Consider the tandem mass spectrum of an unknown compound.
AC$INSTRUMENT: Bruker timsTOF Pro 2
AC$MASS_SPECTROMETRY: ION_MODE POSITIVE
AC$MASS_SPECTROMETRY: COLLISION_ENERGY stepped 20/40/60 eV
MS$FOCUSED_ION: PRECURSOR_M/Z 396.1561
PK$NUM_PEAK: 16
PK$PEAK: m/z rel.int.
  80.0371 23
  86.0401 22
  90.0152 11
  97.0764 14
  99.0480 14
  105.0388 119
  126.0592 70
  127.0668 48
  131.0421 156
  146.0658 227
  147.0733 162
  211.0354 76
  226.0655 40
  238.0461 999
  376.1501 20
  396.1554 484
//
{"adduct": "[M+H]+", "formula": "C19H23F2N3O2S", "smiles": "Cc1cc(C)cc(C2=CCN(S(=O)(=O)c3c(C(F)F)c(C)nn3C)CC2)c1"}
